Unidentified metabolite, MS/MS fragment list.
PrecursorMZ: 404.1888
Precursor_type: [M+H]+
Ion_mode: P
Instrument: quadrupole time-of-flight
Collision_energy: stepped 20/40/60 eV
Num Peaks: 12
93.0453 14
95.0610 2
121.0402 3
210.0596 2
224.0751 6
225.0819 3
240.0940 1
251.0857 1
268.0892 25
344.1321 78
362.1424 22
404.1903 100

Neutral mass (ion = [M+H]+): 404.1888 - 1.0073 = 403.1815 Da.
Formula: C23H22FN5O, +1.7 ppm, RDBE 15 (one of 92 candidates at 10 ppm).
Consistent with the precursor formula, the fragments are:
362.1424 C20H17FN5O+, loss of propene (C3H6)
344.1321 C20H15FN5+, loss of C3H8O
268.0892 C15H11FN3O+, loss of C8H12N2
224.0751 C14H9FN2+, loss of C9H14N3O
93.0453 C5H5N2+, loss of C18H18FN3O
This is N-{2-[5-fluoro-1-(propan-2-yl)-1H-1,3-benzodiazol-2-yl]-6-methylphenyl}-5-methylpyrazine-2-carboxamide (C23H22FN5O): Cc1cnc(C(=O)Nc2c(C)cccc2-c2nc3cc(F)ccc3n2C(C)C)cn1
